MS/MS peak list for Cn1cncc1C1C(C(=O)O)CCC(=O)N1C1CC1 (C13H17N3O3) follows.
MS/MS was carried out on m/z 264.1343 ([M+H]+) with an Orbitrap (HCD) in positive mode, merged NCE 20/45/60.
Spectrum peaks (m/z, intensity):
42.0337 46 C2H4N+
56.0492 29 C3H6N+
67.0539 22
82.0284 67 C4H4NO+
82.0648 38 C5H8N+
83.0600 999 C4H7N2+
96.0804 52 C6H10N+
110.0597 51 C6H8NO+
125.0706 28 C6H9N2O+
264.1340 994 C13H18N3O3+
